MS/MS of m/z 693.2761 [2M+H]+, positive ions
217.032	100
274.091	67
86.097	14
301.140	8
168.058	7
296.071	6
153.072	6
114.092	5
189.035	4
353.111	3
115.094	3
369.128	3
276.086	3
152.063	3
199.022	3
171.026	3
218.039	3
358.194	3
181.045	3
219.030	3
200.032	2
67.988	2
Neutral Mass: 346.1351
Formula: C18H22N2O3S
Fragments: 217.032 C12H9O2S+, 153.072 C12H9+, 114.092 C6H12NO+, 86.097 C5H12N+
Smiles: CN(C)C(=O)C(C)(C)NS(=O)(=O)c1ccccc1-c1ccccc1
Instrument: Bruker timsTOF Pro 2
Collision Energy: 60 eV
Ccs: 251.4
